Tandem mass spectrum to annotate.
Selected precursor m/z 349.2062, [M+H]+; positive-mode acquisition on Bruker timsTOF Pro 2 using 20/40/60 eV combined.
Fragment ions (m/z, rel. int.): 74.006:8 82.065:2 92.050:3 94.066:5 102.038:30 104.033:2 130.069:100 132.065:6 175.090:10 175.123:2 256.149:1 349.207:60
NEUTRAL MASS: 348.1984
PRECURSOR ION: C18H29N4OS+
FRAGMENTS: 175.090 C7H15N2OS+; 130.069 C6H12NS+; 102.038 C4H8NS+; 94.066 C6H8N+; 92.050 C6H6N+; 74.006 C2H4NS+
FORMULA: C18H28N4OS
SMILES: C(C)(C(=O)NC1CCN(Cc2cccnc2)CC1)N1CCSCC1
NAME: N-{1-[(pyridin-3-yl)methyl]piperidin-4-yl}-2-(thiomorpholin-4-yl)propanamide
